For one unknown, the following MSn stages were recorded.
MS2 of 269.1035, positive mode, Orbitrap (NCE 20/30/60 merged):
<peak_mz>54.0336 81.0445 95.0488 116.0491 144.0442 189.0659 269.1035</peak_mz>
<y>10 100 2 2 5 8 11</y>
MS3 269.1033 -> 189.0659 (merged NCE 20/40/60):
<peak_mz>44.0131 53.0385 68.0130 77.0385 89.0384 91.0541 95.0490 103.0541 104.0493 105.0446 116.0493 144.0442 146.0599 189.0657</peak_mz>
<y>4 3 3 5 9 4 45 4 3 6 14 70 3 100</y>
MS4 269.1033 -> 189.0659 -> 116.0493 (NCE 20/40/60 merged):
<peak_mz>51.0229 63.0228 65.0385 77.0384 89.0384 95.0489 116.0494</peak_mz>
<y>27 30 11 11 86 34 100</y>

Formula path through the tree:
C14H13N4O2+ -(C4H4N2)-> C10H9N2O2+ -(C2H3NO2)-> C8H6N+
{"adduct": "[M+H]+", "formula": "C14H12N4O2", "smiles": "O=C(NCc1cnc[nH]1)c1cc(-c2ccccc2)no1"}
